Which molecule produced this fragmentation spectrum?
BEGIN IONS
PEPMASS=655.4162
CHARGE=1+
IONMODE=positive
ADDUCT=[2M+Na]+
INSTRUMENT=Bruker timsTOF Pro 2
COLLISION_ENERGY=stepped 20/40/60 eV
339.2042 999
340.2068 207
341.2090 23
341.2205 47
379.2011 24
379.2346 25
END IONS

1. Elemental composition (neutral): C19H28N2O2
2. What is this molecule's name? N-({1-[2-methyl-2-(2-methylphenyl)propanoyl]piperidin-4-yl}methyl)acetamide
3. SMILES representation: CC(=O)NCC1CCN(C(=O)C(C)(C)c2ccccc2C)CC1
